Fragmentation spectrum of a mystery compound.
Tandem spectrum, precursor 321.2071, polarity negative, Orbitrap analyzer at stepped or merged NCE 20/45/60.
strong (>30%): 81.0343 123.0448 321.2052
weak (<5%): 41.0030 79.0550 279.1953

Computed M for [M-H]-: 321.2071 + 1.0073 = 322.2144
We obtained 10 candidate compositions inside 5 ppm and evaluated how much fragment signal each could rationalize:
C19H30O4 -0.1 ppm, 100%
C17H32F2OS +0.6 ppm, 35%
C13H31N4O3P +3.1 ppm, 35%
C12H27FN6O3 +4.7 ppm, 35%
m/z 123.0448 fits C19H30O4 (as C7H7O2-) and rules out C17H32F2OS.
Selected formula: C19H30O4 (error -0.1 ppm, RDBE 5).
Assigned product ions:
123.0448 C7H7O2-, loss of C12H22O2
81.0343 C5H5O-, loss of C14H24O3
The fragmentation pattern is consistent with CC(O)CCCCCCCCCC(=O)Cc1cc(O)cc(O)c1, formula C19H30O4.
Chemical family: Fatty alcohols
